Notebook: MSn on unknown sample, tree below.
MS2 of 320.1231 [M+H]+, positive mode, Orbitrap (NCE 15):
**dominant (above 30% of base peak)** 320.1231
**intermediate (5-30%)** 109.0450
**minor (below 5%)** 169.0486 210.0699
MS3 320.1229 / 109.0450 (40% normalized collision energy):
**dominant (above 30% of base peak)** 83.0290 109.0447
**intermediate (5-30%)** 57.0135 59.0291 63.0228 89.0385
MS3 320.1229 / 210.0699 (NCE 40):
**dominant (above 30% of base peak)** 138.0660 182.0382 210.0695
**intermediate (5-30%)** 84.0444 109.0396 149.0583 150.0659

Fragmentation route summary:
C16H19FN3OS+, minus C9H13N3OS gives C7H6F+
C16H19FN3OS+, minus C7H7F gives C9H12N3OS+
1. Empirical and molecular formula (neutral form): C16H18FN3OS
2. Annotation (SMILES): c1(C)cc(=O)n(Cc2cccc(F)c2)c(N2CCSCC2)n1
